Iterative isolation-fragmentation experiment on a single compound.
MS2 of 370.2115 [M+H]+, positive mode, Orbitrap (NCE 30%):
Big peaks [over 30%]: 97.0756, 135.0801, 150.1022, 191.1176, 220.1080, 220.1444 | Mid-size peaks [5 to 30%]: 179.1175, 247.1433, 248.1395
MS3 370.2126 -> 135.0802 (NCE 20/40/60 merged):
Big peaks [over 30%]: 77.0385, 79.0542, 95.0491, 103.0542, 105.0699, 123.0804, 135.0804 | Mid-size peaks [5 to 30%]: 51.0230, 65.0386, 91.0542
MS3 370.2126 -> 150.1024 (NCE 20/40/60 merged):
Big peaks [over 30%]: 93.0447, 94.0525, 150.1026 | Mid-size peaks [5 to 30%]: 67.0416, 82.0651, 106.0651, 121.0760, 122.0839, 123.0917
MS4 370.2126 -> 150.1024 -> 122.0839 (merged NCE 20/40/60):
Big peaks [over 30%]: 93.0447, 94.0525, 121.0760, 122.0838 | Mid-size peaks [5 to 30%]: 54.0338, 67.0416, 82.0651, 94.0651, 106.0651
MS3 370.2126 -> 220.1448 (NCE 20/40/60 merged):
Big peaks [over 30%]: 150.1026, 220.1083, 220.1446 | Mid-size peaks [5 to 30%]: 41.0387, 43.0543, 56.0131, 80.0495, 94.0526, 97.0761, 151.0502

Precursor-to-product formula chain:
C21H28N3O3+ -(C12H17N3O2)-> C9H11O+
C21H28N3O3+ -(C13H16O3)-> C8H12N3+ -(CH2N)-> C7H10N2+
C21H28N3O3+ -(C9H10O2)-> C12H18N3O+
Molecular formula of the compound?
C21H27N3O3
Best-matching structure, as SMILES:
Cc1ccc(C)c(OCC(=O)N2CCC3CCC32c2nnc(C(C)C)o2)c1
